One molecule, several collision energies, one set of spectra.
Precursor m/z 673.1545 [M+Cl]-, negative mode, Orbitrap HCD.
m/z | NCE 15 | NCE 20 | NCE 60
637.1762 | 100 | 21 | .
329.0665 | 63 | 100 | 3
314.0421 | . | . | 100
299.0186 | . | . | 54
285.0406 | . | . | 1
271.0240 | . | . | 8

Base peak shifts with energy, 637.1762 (C29H33O16-) first, then 314.0421 (C16H10O7-) at the top of the ramp.
FORMULA	C29H34O16
SMILES	COc1cc(O)c2c(=O)c(OC3OC(COC4OC(C)C(O)C(O)C4O)C(O)C(O)C3O)c(-c3ccc(OC)c(O)c3)oc2c1
NAME	Ombuoside
MAIN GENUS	Gynostemma
